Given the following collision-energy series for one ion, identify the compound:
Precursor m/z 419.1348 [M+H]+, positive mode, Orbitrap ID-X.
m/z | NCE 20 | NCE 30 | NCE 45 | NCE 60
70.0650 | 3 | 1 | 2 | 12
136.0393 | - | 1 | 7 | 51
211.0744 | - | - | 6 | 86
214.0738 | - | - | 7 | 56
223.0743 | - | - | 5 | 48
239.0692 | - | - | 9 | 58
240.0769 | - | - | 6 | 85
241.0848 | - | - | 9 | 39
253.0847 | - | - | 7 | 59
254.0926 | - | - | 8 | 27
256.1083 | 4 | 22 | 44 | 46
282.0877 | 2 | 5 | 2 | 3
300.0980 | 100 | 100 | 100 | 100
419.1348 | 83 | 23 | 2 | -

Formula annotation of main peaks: 256.1083 C14H14N3O2+; 254.0926 C14H12N3O2+; 240.0769 C13H10N3O2+; 136.0393 C7H6NO2+
Best-fit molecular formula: C22H18N4O5
Candidate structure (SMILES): COc1ccc(-c2ccnc3cc(C(=O)Nc4ccc5c(c4)OCO5)nn23)cc1OC
Common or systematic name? N-(2H-1,3-BENZODIOXOL-5-YL)-7-(3,4-DIMETHOXYPHENYL)PYRAZOLO[1,5-A]PYRIMIDINE-2-CARBOXAMIDE
